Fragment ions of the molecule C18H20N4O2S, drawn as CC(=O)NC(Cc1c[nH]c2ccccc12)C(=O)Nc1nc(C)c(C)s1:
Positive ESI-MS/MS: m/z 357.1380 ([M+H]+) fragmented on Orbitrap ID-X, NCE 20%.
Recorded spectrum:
strong: 129.0476 [C5H9N2S+]
medium: 201.1019 [C12H13N2O+], 210.0691 [C9H12N3OS+]
weak: 229.0968 [C13H13N2O2+], 339.1273 [C18H19N4OS+], 357.1373 [C18H21N4O2S+]
